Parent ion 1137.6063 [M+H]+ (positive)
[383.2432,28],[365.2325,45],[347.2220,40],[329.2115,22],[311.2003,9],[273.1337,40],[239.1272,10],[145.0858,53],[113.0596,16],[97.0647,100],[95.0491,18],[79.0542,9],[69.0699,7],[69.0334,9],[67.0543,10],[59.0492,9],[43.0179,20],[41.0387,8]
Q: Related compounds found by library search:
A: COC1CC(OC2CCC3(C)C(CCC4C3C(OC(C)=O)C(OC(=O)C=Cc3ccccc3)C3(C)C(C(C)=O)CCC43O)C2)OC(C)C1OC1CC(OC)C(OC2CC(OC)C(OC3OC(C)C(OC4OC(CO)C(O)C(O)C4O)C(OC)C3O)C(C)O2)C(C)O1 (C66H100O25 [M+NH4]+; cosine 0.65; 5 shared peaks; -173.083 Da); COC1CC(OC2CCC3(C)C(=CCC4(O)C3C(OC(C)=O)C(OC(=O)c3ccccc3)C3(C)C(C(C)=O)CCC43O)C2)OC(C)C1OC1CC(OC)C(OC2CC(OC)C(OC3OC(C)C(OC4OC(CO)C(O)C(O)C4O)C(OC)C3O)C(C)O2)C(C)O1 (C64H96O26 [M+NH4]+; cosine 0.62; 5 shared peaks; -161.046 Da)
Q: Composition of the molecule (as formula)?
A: C55H92O24
Q: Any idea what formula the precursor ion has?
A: C55H93O24+
Q: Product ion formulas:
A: 383.2432 C21H35O6+, 365.2325 C21H33O5+, 347.2220 C21H31O4+, 329.2115 C21H29O3+, 239.1272 C13H19O4+, 67.0543 C5H7+, 59.0492 C3H7O+, 43.0179 C2H3O+
Q: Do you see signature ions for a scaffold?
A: 69.0699 = prenyl cation
Q: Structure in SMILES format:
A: COC1CC(OC2CCC3(C)C(=CCC4(O)C3C(O)C(O)C3(C)C(C(C)O)CCC43O)C2)OC(C)C1OC1CC(OC)C(OC2CC(OC)C(OC3OC(C)C(OC4OC(CO)C(O)C(O)C4O)C(OC)C3O)C(C)O2)C(C)O1
Q: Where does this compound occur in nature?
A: Hoya carnosa
Q: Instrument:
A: Orbitrap ID-X, MSn scans merged into one pseudo-MS2
Q: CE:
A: stepped or merged NCE 15/20/40/60
